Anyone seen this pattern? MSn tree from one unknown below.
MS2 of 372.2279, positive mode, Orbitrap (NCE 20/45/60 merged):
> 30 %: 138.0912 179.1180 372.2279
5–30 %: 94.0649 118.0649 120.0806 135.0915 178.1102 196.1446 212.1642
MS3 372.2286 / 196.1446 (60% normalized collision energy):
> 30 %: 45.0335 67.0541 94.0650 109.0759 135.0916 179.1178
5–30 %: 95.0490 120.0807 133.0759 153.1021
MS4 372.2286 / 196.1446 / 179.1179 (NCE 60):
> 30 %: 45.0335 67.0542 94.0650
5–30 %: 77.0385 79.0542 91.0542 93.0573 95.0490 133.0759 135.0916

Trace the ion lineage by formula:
C21H30N3O3+, minus C11H12O2 gives C10H18N3O+, minus H3N gives C10H15N2O+
{"adduct": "[M+H]+", "formula": "C21H29N3O3", "smiles": "Cc1nc2c(n1CCO)CCC(NC(=O)Cc1cccc(OC(C)C)c1)C2"}
